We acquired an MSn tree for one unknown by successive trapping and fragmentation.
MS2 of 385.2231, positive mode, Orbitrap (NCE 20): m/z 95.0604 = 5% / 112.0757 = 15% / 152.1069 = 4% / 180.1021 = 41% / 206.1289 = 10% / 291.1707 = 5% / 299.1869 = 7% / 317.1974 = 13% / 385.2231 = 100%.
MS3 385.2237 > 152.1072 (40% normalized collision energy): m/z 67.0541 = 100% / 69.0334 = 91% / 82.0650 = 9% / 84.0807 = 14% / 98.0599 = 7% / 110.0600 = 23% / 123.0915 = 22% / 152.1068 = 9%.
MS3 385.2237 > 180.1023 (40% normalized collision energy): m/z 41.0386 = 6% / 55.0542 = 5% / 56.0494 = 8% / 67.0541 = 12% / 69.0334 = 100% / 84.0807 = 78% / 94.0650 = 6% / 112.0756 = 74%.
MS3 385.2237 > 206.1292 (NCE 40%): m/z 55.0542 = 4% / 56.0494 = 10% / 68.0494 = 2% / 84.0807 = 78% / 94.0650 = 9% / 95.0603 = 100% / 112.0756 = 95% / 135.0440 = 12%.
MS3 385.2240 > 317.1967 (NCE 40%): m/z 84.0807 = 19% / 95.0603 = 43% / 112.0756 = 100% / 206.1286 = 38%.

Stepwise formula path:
C21H29N4O3+ -(C12H15N3O2)-> C9H14NO+
C21H29N4O3+ -(C11H15N3O)-> C10H14NO2+
C21H29N4O3+ -(C10H13NO2)-> C11H16N3O+
C21H29N4O3+ -(C4H4O)-> C17H25N4O2+
Q: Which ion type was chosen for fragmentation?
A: [M+H]+
Q: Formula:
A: C21H28N4O3
Q: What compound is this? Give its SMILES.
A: O=C(Nc1ccccn1)C1CCN(C(=O)C2CCN(C(=O)C3CC3)CC2)CC1
